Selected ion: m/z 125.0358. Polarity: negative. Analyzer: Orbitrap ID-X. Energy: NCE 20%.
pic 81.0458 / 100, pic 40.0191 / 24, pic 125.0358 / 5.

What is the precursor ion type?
[M-H]-
What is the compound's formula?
C5H6N2O2
Label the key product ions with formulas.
81.0458 C4H5N2-
Precursor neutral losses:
CO2 (carbon dioxide) to 81.0458
What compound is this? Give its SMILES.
Cc1cc(C(=O)O)n[nH]1
